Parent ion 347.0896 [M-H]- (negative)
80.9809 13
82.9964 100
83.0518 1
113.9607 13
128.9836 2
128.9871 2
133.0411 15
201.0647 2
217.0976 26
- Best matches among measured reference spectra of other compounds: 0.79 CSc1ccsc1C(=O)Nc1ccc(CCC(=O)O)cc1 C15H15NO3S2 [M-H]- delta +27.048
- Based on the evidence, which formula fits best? C17H20N2O2S2
- Functional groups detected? amide; thioether; benzene ring; thiophene
- Can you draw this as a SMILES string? CSc1ccsc1C(=O)Nc1cccc(NC(=O)C(C)(C)C)c1
- Compound: N-[3-(2,2-dimethylpropanamido)phenyl]-3-(methylsulfanyl)thiophene-2-carboxamide
- Instrument: Bruker timsTOF Pro 2
- Which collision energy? 60 eV
- CCS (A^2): 196.0
